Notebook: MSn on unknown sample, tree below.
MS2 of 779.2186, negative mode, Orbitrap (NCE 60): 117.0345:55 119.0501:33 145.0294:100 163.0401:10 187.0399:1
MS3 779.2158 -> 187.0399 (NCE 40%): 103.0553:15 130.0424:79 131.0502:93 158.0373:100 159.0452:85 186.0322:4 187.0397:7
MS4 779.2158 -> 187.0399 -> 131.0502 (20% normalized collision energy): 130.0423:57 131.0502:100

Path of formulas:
C39H39O17- -(C28H32O14)-> C11H7O3- -(C2O2)-> C9H7O-
- Ion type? [M-H]-
- Which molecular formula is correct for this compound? C39H40O17
- What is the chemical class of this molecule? Hydroxycinnamic acids and derivatives
- Structural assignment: O=C(C=Cc1ccc(O)cc1)OCC1OC(OC2(CO)OC(CO)C(OC(=O)C=Cc3ccc(O)cc3)C2O)C(OC(=O)C=Cc2ccc(O)cc2)C(O)C1O
- Library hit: Myricadenin A
